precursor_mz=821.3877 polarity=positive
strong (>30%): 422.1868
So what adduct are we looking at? [2M+Na]+. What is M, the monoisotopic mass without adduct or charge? 399.1980. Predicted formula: C22H29N3O2S. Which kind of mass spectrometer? Bruker timsTOF Pro 2. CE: 40 eV. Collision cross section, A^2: 289.4.
